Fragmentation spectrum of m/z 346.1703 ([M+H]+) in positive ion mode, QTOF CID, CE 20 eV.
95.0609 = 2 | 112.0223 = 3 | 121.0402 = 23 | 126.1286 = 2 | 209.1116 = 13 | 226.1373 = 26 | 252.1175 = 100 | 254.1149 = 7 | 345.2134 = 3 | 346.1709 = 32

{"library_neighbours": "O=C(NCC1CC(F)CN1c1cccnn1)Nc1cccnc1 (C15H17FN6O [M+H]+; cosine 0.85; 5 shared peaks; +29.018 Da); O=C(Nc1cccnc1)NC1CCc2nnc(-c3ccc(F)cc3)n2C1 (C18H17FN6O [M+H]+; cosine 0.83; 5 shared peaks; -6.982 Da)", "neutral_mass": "345.1623", "formula": "C17H23N5OS", "rdbe": "9", "smiles": "n1c(CN2CCC(CNC(=O)Nc3cccnc3)CC2)csc1C"}
